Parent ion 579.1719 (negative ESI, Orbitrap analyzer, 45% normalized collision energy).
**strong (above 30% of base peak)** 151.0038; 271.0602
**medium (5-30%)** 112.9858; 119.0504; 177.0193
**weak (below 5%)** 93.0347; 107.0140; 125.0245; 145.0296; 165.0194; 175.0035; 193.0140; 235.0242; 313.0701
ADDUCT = [M-H]-
NEUTRAL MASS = 580.1792
FORMULA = C27H32O14
CLASS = Flavonoids / Flavonoid glycosides
NP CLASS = Shikimates and Phenylpropanoids; Flavonoids
SMILES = CC1OC(OCC2OC(Oc3cc(O)c4c(c3)OC(c3ccc(O)cc3)CC4=O)C(O)C(O)C2O)C(O)C(O)C1O
NAME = Naringenin-7-O-rutinoside
REPORTED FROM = Citrus reticulata, Citrus deliciosa and 20 more
